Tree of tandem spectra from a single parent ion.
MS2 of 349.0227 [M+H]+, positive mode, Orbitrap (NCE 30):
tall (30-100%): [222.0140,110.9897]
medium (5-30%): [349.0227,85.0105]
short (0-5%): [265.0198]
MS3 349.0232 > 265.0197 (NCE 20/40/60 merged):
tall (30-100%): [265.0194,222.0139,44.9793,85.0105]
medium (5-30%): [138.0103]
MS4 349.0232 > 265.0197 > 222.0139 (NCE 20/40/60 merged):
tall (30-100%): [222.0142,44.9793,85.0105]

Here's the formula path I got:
C16H14ClN2OS2+ -(C4H4S)-> C12H10ClN2OS+ -(CHNO)-> C11H9ClNS+
FORMULA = C16H13ClN2OS2
SMILES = O=C(NCCc1csc(-c2ccc(Cl)cc2)n1)c1cccs1
